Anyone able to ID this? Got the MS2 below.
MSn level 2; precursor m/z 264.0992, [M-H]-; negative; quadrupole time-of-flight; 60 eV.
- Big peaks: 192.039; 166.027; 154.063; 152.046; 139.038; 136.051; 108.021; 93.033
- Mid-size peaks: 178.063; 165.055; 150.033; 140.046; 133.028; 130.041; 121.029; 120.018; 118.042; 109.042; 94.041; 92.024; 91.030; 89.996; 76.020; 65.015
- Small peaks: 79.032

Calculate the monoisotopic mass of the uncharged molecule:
265.1063
Identify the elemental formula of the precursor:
C12H14N3O4-
Can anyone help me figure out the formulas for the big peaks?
166.027 C6H4N3O3-; 154.063 C6H8N3O2-; 108.021 C4H2N3O-
m/z 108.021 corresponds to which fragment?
C4H2N3O-
Which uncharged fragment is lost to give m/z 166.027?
C6H10O
Formula:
C12H15N3O4
Calc. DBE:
7
Identify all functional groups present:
ester, amide, methoxy, pyrazole, alkyne
Best-matching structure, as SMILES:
C#CCOCCC(=O)Nc1cc(C(=O)OC)nn1C
